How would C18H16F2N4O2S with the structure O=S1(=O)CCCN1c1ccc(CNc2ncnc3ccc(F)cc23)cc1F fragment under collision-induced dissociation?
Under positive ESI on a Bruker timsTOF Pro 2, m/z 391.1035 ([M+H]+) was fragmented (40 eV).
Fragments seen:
         M/Z       Height
     136.057           20
     162.072            3
     164.088           27
     180.083            6
     228.050          100
Collision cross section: 187.9
